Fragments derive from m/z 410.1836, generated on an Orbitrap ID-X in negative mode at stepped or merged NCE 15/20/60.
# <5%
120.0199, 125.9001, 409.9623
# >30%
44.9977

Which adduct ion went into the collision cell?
[M+HCOO]-
Neutral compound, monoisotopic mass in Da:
365.1852
What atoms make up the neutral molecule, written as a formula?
C20H23N5O2
Give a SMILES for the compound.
N#Cc1nccnc1OC1CCCN(C(=O)NCCCc2ccccc2)C1
